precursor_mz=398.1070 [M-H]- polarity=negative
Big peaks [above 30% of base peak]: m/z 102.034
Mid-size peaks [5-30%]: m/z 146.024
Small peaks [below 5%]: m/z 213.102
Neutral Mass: 399.1150
Formula: C21H19ClFN3O2
Fragments: 213.102 C13H13N2O-
Rdbe: 13
Groups: amide, benzene ring, aryl fluoride, aryl chloride
Smiles: Fc1cccc(Cl)c1C(=O)NCc1nn(C2CCCC2)c(=O)c2ccccc12
Instrument: Orbitrap ID-X
Collision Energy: NCE 60
